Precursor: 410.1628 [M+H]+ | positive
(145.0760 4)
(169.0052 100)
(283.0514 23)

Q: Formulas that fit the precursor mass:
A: C23H24ClN3O2 (-0.4 ppm), C21H20FN5O3 (+1.2 ppm), C10H29Cl2N9O2S (+3.2 ppm), C11H26F3N7O2S2 (+3.4 ppm); 66 CHNOPSFCl formulas within 5 ppm
Q: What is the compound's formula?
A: C23H24ClN3O2
Q: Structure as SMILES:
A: COc1ccc(Cl)cc1C(=O)N1CCC(Cn2ccnc2-c2ccccc2)CC1
Q: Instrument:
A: Orbitrap ID-X
Q: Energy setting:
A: 45% (normalized)
